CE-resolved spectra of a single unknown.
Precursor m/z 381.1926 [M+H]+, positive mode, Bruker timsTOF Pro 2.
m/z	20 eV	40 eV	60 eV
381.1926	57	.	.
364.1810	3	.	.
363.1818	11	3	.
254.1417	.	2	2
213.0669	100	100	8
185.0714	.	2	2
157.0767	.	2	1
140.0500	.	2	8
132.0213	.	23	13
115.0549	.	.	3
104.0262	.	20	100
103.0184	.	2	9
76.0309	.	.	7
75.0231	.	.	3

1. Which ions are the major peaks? 363.1818 C21H23N4O2+; 213.0669 C12H9N2O2+
2. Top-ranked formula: C21H24N4O3
3. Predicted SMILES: O=C1CC(C2CCCCN2C(=O)c2ccc(-c3nc(C4CC4)no3)cc2)CN1
